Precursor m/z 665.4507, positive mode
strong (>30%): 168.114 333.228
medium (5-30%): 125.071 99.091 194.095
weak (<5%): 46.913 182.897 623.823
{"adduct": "[2M+H]+", "neutral_mass": "332.2212", "formula": "C18H28N4O2", "smiles": "C1CCC(NC(=O)N2CCN(Cc3ccon3)CC2)CC1C1CC1", "instrument": "Bruker timsTOF Pro 2", "collision_energy": "20/40/60 eV combined", "ccs": "266.7"}
